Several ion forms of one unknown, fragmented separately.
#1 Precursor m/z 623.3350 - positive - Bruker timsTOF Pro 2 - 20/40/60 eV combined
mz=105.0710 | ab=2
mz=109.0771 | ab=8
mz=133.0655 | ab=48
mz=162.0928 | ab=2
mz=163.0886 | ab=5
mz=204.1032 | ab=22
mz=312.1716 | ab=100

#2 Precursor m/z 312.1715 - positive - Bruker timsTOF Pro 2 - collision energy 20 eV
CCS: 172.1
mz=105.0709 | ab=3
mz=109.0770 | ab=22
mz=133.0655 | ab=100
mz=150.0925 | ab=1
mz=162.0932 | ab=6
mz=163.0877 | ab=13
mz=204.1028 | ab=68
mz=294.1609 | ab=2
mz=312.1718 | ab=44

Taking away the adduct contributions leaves 311.1639 from 623.3350 as [2M+H]+; 311.1642 from 312.1715 as [M+H]+.
formula	C18H21N3O2
fragments	from the [2M+H]+ precursor, 312.1716 C18H22N3O2+, 204.1032 C12H14NO2+, 163.0886 C9H11N2O+, 133.0655 C9H9O+, 109.0771 C6H9N2+
smiles	Cc1cc(C)cc(C(=O)NCCC(=O)NCc2cccnc2)c1
